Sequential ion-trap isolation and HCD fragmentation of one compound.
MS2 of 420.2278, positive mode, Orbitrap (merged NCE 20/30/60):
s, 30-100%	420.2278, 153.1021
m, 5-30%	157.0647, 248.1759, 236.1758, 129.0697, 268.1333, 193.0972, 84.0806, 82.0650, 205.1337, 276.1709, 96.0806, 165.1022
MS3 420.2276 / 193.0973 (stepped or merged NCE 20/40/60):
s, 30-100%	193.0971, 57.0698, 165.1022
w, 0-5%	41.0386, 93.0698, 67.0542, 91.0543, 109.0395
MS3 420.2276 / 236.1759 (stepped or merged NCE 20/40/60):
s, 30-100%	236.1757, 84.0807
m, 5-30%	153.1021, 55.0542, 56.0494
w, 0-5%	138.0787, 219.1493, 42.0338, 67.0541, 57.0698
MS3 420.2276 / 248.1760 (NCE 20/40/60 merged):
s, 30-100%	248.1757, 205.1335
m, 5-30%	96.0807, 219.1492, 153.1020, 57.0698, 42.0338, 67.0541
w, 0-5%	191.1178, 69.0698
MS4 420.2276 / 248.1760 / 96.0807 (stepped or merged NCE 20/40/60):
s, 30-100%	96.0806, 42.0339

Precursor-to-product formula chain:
C25H30N3O3+, minus C12H8O2 gives C13H22N3O+
C25H30N3O3+, minus C11H8O2 gives C14H22N3O+, minus C8H12N2O gives C6H10N+
1. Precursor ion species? [M+H]+
2. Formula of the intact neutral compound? C25H29N3O3
3. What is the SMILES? CC(C)(C)c1ccc(=O)n(C2CCN(C(=O)COc3ccc4ccccc4c3)CC2)n1
